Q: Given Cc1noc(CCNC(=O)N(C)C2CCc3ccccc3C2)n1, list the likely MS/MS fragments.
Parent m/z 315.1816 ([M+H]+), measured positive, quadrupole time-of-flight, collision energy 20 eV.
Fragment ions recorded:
315.182:62 C17H23N4O2+
188.107:129 C12H14NO+
185.104:22 C7H13N4O2+
162.128:79 C11H16N+
154.061:35 C6H8N3O2+
131.086:999 C10H11+
128.082:38 C5H10N3O+
Ion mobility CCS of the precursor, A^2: 173.8
